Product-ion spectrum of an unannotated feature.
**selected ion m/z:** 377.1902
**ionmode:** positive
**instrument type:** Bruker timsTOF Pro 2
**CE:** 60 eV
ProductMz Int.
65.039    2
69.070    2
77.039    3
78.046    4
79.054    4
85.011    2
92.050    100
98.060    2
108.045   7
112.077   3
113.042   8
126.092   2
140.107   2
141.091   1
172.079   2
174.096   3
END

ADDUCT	[M+H]+
NEUTRAL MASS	376.1821
PRECURSOR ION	C20H29N2O3S+
FRAGMENTS	112.077 C6H10NO+, 108.045 C6H6NO+, 92.050 C6H6N+, 79.054 C6H7+, 78.046 C6H6+
DIAGNOSTIC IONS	77.039 = phenyl
FORMULA	C20H28N2O3S
RDBE	8
GROUPS	amide; benzene ring; morpholine
SMILES	O=C(C1CCCC1)N1CCOC2(CCS(=O)(=Nc3ccccc3)CC2)C1
